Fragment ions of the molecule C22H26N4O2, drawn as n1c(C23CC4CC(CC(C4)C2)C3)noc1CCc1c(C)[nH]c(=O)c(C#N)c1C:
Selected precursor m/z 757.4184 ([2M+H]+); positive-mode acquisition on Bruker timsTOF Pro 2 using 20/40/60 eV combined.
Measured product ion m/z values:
LARGE: 379.213
MEDIUM: 135.117
SMALL: 757.419
